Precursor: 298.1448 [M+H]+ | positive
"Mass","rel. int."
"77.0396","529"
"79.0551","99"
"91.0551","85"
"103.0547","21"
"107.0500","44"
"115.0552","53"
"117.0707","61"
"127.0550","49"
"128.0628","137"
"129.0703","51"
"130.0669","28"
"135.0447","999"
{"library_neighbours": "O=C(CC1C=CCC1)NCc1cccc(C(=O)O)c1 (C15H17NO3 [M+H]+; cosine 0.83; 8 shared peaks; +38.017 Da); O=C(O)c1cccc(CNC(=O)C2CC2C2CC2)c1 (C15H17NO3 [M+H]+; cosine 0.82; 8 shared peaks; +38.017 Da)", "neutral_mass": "297.1365", "formula": "C18H19NO3", "smiles": "O=C(c1occ2c1CCC2)N1CCc2ccccc2C1CO", "instrument": "Bruker timsTOF Pro 2", "collision_energy": "60 eV", "ccs": "169.7"}
